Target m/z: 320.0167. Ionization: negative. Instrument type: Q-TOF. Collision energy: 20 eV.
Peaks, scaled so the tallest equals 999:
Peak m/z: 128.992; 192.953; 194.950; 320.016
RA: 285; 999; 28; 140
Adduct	[M-H]-
Formula	C12H13ClFNO4S
Fragments	192.953 C6H3ClFO2S-; 128.992 C6H3ClF-
Smiles	CC1CCC(C(=O)O)N1S(=O)(=O)c1cc(F)ccc1Cl
Name	rac-(2R,5R)-1-(2-chloro-5-fluorobenzenesulfonyl)-5-methylpyrrolidine-2-carboxylic acid
